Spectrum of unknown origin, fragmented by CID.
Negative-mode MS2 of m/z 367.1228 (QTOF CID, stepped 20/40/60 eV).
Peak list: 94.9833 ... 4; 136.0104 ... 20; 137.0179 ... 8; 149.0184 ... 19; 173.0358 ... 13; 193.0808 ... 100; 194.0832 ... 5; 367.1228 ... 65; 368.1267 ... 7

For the [M-H]- case the neutral comes to 367.1228 + 1.0073 = 368.1301 Da.
Mass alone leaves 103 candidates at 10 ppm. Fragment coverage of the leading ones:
C16H24ClF3N2S 0.0 ppm, 96%
C19H20N4O2S -1.7 ppm, 96%
C14H20F4N4OS +1.9 ppm, 96%
C12H20N10S2 -3.5 ppm, 96%
Coverage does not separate C19H20N4O2S from C12H20N10S2; the formula is C19H20N4O2S (-1.7 ppm, RDBE 12).
Which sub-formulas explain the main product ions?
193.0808 C10H13N2S-, loss of C9H6N2O2
173.0358 C9H5N2O2-, loss of C10H14N2S
149.0184 C7H5N2S-, loss of C12H14N2O2
137.0179 C6H5N2S-, loss of C13H14N2O2
136.0104 C6H4N2S-, loss of C13H15N2O2
Pieces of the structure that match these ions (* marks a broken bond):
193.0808 *c1cc2c(C)nn(CC(C)C)c2s1
173.0358 *C(=O)Nc1ccc2oc(C)nc2c1
149.0184 *Cn1nc(C)c2cc(*)sc21
137.0179 *c1cc2c(C)nn(*)c2s1
The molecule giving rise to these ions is Cc1nc2cc(NC(=O)c3cc4c(C)nn(CC(C)C)c4s3)ccc2o1 (C19H20N4O2S).
